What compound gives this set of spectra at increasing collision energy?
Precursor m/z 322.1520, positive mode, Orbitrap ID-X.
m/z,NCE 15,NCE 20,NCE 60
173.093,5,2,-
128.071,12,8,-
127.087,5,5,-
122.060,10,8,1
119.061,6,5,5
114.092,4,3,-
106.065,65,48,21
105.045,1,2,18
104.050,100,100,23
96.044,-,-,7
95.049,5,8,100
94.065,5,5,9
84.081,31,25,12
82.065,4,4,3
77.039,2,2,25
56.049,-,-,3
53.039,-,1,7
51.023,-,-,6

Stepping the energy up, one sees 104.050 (C7H6N+) lose its lead to 95.049 (C6H7O+).
1. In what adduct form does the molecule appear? [M+H]+
2. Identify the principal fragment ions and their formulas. 128.071 C6H10NO2+; 106.065 C7H8N+; 105.045 C6H5N2+; 104.050 C7H6N+; 95.049 C6H7O+; 84.081 C5H10N+; 77.039 C6H5+
3. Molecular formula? C14H19N5O4
4. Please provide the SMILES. [N-]=[N+]=Nc1ccccc1COC(=O)NCCCCC(N)C(=O)O
